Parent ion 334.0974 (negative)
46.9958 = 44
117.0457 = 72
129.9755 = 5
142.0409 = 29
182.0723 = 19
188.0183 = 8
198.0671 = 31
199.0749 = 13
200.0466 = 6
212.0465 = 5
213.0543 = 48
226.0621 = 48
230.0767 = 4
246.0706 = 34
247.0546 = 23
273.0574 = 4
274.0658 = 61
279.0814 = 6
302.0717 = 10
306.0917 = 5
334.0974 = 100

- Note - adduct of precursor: [M-H]-
- Formula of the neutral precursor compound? C14H17N5O3S
- In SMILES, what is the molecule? c1(-n2cnnn2)ccc(C(=O)NC(CCSC)C(=O)OC)cc1
- Which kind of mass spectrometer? Orbitrap ID-X
- Collision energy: 20% (normalized)
